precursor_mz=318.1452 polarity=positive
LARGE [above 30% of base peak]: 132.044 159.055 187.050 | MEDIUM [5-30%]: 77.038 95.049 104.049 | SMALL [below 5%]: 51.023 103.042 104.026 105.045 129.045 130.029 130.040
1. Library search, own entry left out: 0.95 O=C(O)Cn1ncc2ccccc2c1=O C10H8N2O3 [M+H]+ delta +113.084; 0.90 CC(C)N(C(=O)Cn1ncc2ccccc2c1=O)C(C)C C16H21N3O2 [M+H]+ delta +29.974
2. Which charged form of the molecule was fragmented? [M+H]+
3. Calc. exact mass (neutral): 317.1376
4. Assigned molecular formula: C16H19N3O4
5. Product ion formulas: 187.050 C10H7N2O2+; 159.055 C9H7N2O+; 95.049 C6H7O+; 77.038 C6H5+; 51.023 C4H3+
6. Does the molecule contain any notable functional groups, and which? carboxylic acid, amide, benzene ring
7. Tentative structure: CC(C)CC(NC(=O)Cn1ncc2ccccc2c1=O)C(=O)O
8. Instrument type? Orbitrap ID-X, MSn scans merged into one pseudo-MS2
9. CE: NCE 15/20/40/60 merged
